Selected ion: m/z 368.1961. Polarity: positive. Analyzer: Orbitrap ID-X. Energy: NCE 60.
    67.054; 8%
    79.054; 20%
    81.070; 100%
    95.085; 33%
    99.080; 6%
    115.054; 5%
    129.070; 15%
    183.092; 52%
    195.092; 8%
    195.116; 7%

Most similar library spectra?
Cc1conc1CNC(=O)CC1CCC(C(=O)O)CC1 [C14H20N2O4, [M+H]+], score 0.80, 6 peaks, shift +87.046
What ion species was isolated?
[M+H]+
How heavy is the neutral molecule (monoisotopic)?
367.1896
Candidate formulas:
C13H26F5N3O3 (-1.7 ppm), C21H25N3O3 (-2.1 ppm), C13H27ClFN7O2 (-2.9 ppm); 25 CHNOPSFCl formulas within 5 ppm
What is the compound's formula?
C21H25N3O3
Determine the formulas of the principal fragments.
183.092 C12H11N2+; 95.085 C7H11+; 81.070 C6H9+
Chemical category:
Diazines / Pyrazines
Functional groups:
carboxylic acid, amide, benzene ring
Write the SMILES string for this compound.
c1cc(-c2nc(C(N)=O)c(C)nc2C)ccc1C1CCC(CC(=O)O)CC1
